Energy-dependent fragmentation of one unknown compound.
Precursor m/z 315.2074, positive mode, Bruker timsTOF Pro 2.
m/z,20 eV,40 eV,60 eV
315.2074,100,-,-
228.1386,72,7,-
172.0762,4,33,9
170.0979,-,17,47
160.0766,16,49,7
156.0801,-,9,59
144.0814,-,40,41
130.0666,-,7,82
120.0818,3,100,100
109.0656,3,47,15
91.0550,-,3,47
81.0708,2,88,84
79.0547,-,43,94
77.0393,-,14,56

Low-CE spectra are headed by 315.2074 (C19H27N2O2+); high-CE spectra are headed by 120.0818 (C8H10N+).
{"adduct": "[M+H]+", "fragments": "228.1386 C15H18NO+, 172.0762 C11H10NO+, 170.0979 C12H12N+, 160.0766 C10H10NO+, 156.0801 C11H10N+, 144.0814 C10H10N+, 130.0666 C9H8N+, 120.0818 C8H10N+", "formula": "C19H26N2O2", "smiles": "Cc1ccc(CN2CCOCC2)cc1NC(=O)C1CC2(CC2)C1"}
